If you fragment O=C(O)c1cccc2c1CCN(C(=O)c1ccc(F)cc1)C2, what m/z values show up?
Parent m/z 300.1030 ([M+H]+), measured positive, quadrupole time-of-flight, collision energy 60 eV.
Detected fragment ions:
1) 95.030 | 1000 = C6H4F+
2) 123.025 | 398 = C7H4FO+
3) 115.055 | 241
4) 75.024 | 165
5) 91.055 | 137
6) 74.016 | 77
7) 117.070 | 27 = C9H9+
8) 77.040 | 26
9) 103.055 | 23 = C8H7+
